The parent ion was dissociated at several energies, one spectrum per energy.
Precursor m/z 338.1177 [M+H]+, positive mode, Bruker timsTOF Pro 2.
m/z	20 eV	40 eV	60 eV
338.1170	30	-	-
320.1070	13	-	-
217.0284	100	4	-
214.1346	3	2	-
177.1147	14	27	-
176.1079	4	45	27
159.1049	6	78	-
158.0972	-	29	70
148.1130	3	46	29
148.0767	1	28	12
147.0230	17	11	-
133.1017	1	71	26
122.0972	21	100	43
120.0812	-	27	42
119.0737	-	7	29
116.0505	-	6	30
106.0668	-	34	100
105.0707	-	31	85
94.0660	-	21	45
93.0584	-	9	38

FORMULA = C15H19N3O4S
SMILES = CCc1ccc(NC(=O)C(C)S(=O)(=O)Cc2noc(C)n2)cc1
